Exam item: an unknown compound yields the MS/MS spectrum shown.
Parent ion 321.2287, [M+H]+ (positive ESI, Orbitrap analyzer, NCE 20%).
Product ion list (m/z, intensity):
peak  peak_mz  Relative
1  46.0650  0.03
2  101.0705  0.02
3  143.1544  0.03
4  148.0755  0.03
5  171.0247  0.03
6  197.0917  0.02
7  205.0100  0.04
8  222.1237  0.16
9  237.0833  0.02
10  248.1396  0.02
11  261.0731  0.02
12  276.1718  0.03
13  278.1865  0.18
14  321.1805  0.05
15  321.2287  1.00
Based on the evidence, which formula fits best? C17H28N4O2. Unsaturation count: 6. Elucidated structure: CC(C)CN1CCN(C(=O)c2n[nH]c3c2CC(C)OC3C)CC1.
